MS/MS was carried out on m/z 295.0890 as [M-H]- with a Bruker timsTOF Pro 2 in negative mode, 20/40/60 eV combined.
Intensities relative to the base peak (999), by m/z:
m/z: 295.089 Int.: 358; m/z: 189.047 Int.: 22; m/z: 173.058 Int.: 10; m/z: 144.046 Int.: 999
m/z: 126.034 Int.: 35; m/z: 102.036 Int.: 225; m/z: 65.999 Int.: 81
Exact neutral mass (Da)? 296.0961. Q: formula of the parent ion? C17H12FN2O2-. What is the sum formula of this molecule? C17H13FN2O2. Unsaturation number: 12. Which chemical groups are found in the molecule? amide, benzene ring, aryl fluoride. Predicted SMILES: O=C(NCc1ncc(-c2ccccc2)o1)c1cccc(F)c1.
